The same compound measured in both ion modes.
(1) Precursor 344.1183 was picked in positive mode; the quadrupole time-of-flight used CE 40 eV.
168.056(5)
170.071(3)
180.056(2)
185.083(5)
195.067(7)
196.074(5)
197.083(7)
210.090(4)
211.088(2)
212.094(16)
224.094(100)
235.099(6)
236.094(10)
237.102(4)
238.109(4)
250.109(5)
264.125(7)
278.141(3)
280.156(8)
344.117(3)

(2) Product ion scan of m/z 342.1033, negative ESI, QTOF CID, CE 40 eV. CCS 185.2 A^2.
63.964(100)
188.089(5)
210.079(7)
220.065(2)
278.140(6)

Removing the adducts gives 343.1110 from 344.1183 as [M+H]+; 343.1106 from 342.1033 as [M-H]-.
1. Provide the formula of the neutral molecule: C16H17N5O2S
2. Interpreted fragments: from the [M-H]- precursor, 278.140 C16H16N5-, 210.079 C11H8N5-, 63.964 O2S-
3. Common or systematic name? 3-[2-({1-phenyl-1H-pyrazolo[3,4-d]pyrimidin-4-yl}amino)ethyl]-1lambda6-thietane-1,1-dione
4. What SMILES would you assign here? O=S1(=O)CC(CCNc2ncnc3c2cnn3-c2ccccc2)C1
